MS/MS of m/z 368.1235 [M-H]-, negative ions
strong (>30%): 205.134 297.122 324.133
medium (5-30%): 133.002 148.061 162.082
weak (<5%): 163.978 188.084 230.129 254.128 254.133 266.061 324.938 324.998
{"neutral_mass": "369.1300", "formula": "C17H18F3N3O3", "precursor_ion": "C17H17F3N3O3-", "neutral_losses": "CO2 (carbon dioxide) to 324.133", "smiles": "CCN(C(=O)c1ccc(-n2ncc(C(=O)O)c2C(F)(F)F)cc1)C(C)C", "instrument": "Bruker timsTOF Pro 2", "collision_energy": "40 eV", "ccs": "205.4"}
